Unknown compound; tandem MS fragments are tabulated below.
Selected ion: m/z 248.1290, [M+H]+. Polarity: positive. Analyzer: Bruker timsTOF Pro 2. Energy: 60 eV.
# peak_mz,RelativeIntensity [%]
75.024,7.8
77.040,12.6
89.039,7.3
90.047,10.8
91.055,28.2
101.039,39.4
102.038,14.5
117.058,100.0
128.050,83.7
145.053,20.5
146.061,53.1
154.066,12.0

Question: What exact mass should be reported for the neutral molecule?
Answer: 247.1208
Question: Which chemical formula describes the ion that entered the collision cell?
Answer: C14H18NO3+
Question: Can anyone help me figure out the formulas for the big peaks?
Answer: 154.066 C11H8N+, 146.061 C9H8NO+, 145.053 C9H7NO+, 128.050 C9H6N+, 117.058 C8H7N+, 77.040 C6H5+
Question: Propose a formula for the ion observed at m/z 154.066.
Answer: C11H8N+
Question: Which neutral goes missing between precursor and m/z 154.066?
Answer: C3H10O3
Question: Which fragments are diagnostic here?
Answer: 77.040 = phenyl
Question: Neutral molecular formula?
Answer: C14H17NO3
Question: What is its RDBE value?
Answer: 7
Question: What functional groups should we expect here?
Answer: alcohol, benzene ring, pyridine
Question: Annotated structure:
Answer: CCOCC(O)COc1cccc2cccnc12
